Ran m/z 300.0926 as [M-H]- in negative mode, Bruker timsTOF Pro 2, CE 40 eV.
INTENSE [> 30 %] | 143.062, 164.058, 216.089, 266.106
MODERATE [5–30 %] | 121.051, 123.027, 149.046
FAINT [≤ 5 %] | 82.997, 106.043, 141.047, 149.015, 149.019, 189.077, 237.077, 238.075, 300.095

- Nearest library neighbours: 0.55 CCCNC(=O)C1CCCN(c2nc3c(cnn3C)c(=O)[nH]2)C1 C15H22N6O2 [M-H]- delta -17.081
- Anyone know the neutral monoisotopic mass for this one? 301.0997
- What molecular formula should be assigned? C14H15N5OS
- What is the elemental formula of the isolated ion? C14H14N5OS-
- Label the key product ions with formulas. 216.089 C10H10N5O-; 164.058 C6H6N5O-; 149.046 C6H5N4O-; 123.027 C7H7S-; 121.051 C5H5N4-
- What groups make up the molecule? pyrrolidine, thiophene, pyrazole, pyrimidine
- Enter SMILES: Cn1ncc2c(=O)[nH]c(N3CCCC3c3cccs3)nc21
- Name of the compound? 1-methyl-6-[2-(thiophen-2-yl)pyrrolidin-1-yl]-1H,4H,5H-pyrazolo[3,4-d]pyrimidin-4-one
